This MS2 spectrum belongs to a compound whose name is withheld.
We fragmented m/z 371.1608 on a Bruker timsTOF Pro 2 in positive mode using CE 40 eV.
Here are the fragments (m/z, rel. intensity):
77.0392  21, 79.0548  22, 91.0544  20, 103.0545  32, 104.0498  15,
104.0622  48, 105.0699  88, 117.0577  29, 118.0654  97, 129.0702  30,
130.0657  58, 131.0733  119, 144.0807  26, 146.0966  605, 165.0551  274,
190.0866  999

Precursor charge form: [M+H]+. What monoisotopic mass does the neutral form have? 370.1529. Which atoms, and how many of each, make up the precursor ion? C20H23N2O5+. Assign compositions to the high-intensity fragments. 190.0866 C11H12NO2+, 165.0551 C9H9O3+, 146.0966 C10H12N+, 131.0733 C9H9N+, 130.0657 C9H8N+, 118.0654 C8H8N+, 105.0699 C8H9+, 104.0622 C8H8+. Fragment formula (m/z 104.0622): C8H8+. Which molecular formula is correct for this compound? C20H22N2O5. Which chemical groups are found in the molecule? amide; methoxy; carbamate; benzene ring. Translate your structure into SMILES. COc1ccc(OC)c(C(=O)NC(C)c2ccc(N3CCOC3=O)cc2)c1.
